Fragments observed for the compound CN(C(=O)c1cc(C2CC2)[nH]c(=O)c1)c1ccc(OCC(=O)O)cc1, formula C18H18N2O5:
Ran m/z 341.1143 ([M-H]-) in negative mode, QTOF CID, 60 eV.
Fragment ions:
78.035 7 C5H4N-
106.030 15 C6H4NO-
133.054 5 C8H7NO-
134.025 100 C7H4NO2-
134.062 2 C8H8NO-
267.077 2 C15H11N2O3-
268.086 11 C15H12N2O3-
CCS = 181.7
